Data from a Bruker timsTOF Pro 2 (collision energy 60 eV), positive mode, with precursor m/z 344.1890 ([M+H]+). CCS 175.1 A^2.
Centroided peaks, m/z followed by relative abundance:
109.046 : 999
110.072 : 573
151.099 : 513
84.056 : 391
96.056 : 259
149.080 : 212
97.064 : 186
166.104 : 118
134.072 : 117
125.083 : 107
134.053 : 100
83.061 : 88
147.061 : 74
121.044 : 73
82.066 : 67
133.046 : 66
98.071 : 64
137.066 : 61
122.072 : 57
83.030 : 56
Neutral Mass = 343.1808
Fragments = 166.104 C10H13FN+, 147.061 C10H8F+, 134.053 C9H7F+, 121.044 C8H6F+, 109.046 C7H6F+, 96.056 C4H6N3+, 84.056 C3H6N3+, 83.061 C4H7N2+
Formula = C18H22FN5O
Groups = amide, tertiary amine, benzene ring, aryl fluoride
Smiles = Cc1nnc2n1CC(C(=O)NC1(Cc3ccc(F)cc3)CC1)N(C)C2
